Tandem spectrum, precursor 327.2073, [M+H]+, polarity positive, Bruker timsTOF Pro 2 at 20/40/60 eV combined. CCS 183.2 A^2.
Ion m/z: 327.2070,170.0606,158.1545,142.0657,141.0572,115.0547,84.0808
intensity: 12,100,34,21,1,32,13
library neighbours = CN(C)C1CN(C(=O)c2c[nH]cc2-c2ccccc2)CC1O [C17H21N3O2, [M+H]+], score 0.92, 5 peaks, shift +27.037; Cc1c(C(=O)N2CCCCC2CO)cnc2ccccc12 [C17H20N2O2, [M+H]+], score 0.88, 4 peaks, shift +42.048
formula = C20H26N2O2
precursor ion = C20H27N2O2+
rdbe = 9
smiles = CC(C)COC1CCN(C(=O)c2c[nH]cc2-c2ccccc2)CC1
